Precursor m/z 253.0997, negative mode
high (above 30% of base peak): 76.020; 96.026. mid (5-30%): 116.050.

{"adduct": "[M-H]-", "neutral_mass": "254.1067", "candidate_formulas": "C13H19O3P (-0.8 ppm), C12H15FN2O3 (+1.2 ppm), C6H16FN6O2P (+5.3 ppm), C11H20ClFO3 (-6.0 ppm), C12H15F5 (-9.5 ppm); 19 CHNOPSFCl formulas within 10 ppm", "formula": "C12H15FN2O3", "precursor_ion": "C12H14FN2O3-", "groups": "carboxylic acid, amide, pyridine, aryl fluoride", "smiles": "CCC(C)C(NC(=O)c1ccncc1F)C(=O)O", "instrument": "Bruker timsTOF Pro 2", "collision_energy": "60 eV", "ccs": "158.5"}
